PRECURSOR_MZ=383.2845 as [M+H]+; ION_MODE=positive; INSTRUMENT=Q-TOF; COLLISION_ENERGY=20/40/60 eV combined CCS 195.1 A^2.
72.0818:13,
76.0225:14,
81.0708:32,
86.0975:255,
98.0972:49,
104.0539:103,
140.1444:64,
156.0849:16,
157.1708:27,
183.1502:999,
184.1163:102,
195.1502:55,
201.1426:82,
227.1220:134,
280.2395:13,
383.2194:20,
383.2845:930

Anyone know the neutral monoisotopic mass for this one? 382.2766. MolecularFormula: C20H38N4OS. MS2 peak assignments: 227.1220 C11H19N2OS+; 184.1163 C10H18NS+; 183.1502 C10H19N2O+; 104.0539 C4H10NS+; 86.0975 C5H12N+. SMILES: CC(C)(CNC(=O)NCC1(N2CCSCC2)CCCC1)N1CCCCC1.
